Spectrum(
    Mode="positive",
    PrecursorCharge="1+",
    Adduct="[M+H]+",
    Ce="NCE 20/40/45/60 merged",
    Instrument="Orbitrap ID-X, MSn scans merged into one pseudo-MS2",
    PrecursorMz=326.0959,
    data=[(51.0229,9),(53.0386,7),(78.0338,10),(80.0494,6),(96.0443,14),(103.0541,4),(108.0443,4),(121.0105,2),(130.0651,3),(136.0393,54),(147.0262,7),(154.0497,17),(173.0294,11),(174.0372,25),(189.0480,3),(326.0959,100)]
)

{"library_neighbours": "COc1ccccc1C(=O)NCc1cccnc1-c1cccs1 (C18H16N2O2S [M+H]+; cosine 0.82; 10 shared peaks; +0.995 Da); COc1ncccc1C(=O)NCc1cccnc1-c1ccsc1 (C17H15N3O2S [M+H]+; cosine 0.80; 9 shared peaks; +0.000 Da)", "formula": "C17H15N3O2S", "precursor_ion": "C17H16N3O2S+", "fragments": "174.0372 C10H8NS+; 173.0294 C10H7NS+; 136.0393 C7H6NO2+; 108.0443 C6H6NO+; 96.0443 C5H6NO+; 80.0494 C5H6N+; 78.0338 C5H4N+", "smiles": "COc1ncccc1C(=O)NCc1cncc(-c2ccsc2)c1"}
